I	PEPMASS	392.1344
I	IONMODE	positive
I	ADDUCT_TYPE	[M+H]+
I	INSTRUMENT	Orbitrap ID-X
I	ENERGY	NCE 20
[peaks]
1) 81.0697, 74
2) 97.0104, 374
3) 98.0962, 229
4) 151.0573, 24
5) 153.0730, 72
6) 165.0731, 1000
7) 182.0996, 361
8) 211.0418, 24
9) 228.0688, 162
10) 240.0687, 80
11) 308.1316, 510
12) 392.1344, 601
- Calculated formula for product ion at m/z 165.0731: C10H13S+
- Precursor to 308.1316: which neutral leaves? C4H4S
- Write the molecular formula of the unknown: C20H25NO3S2
- Does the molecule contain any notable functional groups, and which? amide; benzene ring; thiophene
- Proposed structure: CS(=O)(=O)c1ccc(CCC(=O)NCC2(c3cccs3)CCCC2)cc1
